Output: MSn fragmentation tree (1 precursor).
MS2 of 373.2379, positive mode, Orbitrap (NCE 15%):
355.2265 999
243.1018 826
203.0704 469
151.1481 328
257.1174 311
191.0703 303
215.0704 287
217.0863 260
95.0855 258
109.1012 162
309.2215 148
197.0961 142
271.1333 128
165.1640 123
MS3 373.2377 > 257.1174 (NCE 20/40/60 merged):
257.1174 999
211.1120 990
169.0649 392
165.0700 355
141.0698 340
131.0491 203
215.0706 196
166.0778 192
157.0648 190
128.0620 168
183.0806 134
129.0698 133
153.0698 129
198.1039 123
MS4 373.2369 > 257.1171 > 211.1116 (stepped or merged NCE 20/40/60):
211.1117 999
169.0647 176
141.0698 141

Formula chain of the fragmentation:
C23H33O4+ -(C7H16O)-> C16H17O3+ -(CH2O2)-> C15H15O+
The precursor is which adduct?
[M+H-H2O]+
What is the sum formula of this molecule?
C23H34O5
What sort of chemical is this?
Benzene and substituted derivatives / Phenoxyacetic acid derivatives
Suggested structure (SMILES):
C1c2c(cccc2OCC(=O)O)CC2C1CC(O)C2CCC(O)CCCCC
Common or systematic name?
Treprostinil
